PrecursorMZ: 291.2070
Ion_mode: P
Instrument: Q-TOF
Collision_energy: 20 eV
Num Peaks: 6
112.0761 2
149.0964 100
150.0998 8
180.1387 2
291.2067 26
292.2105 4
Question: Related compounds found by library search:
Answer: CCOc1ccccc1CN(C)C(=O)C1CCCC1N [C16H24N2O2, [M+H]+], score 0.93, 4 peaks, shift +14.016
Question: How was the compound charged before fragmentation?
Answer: [M+H]+
Question: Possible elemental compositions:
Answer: C17H26N2O2 (+1.0 ppm), C10H26N8S (-1.3 ppm), C14H27FN2O3 (-2.9 ppm), C15H31O3P (-4.7 ppm), C10H23FN8O (+6.3 ppm); 8 CHNOPSFCl formulas within 10 ppm
Question: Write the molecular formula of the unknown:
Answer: C17H26N2O2
Question: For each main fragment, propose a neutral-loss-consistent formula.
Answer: 149.0964 C10H13O+
Question: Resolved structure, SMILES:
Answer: COc1c(C)cc(CN(C)C(=O)C2CCC(N)C2)cc1C
